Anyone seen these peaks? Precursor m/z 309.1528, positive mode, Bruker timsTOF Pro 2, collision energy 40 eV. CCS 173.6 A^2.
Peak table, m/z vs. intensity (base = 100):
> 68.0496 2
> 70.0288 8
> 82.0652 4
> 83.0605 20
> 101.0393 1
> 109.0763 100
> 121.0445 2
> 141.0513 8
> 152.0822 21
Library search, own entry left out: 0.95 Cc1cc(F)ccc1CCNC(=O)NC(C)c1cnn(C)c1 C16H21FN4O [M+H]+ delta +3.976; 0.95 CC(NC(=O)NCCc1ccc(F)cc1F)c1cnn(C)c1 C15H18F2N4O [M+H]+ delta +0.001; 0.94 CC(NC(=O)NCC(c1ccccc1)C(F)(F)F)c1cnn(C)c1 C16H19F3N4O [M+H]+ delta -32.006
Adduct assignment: [M+H]+
Deduce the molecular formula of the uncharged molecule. C15H18F2N4O
Annotated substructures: urea; benzene ring; pyrazole; aryl fluoride
Which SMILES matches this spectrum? CC(NC(=O)NC(C)c1ccc(F)cc1F)c1cnn(C)c1
